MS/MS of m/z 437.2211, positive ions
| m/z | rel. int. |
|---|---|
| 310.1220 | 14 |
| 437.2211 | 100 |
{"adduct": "[M+H]+", "candidate_formulas": "C21H32N4O4S (-1.4 ppm), C14H35ClFN6O4P (+1.9 ppm), C13H31ClF2N8O4 (+3.1 ppm), C20H30FN6O2P (-3.1 ppm); 66 CHNOPSFCl formulas within 5 ppm", "formula": "C21H32N4O4S", "fragments": "310.1220 C14H20N3O3S+", "smiles": "Cc1ccc(C(=O)N2CCN(CC(=O)N3CCCCCC3)CC2)cc1NS(C)(=O)=O", "instrument": "Orbitrap ID-X", "collision_energy": "NCE 15%"}
